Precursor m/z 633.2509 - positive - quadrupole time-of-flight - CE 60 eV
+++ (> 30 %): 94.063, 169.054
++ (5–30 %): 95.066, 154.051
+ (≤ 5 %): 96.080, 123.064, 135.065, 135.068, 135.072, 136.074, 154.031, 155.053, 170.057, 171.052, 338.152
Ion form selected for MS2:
[2M+Na]+
Exact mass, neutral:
305.1310
Molecular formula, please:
C14H19N5OS
Molecular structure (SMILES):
n1nc(SCC(=O)NC(C)CC)n(-c2ccc(C)cc2)n1
